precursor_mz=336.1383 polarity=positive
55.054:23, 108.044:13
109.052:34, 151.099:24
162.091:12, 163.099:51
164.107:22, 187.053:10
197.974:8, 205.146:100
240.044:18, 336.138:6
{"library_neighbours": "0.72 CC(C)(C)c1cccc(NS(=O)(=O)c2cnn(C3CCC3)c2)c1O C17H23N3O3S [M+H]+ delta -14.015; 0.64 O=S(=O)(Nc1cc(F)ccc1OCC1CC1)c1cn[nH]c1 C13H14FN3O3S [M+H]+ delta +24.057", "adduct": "[M+H]+", "formula": "C16H21N3O3S", "fragments": "240.044 C9H10N3O3S+, 151.099 C9H13NO+, 109.052 C6H7NO+, 108.044 C6H6NO+, 55.054 C4H7+", "smiles": "c1(NS(=O)(=O)c2ccnn2C2CCC2)ccccc1OC(C)C", "instrument": "Orbitrap ID-X", "collision_energy": "20% (normalized)"}
